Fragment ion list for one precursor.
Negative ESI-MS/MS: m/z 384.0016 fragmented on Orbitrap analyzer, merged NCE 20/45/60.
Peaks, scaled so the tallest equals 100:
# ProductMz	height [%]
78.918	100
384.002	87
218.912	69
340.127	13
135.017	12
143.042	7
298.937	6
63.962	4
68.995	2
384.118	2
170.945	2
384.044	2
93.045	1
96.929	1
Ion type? [M-H]-
From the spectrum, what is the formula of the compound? C14H16BrN3O3S
Propose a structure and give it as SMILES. O=S(=O)(Nc1cnn(CC2CCCO2)c1)c1cccc(Br)c1
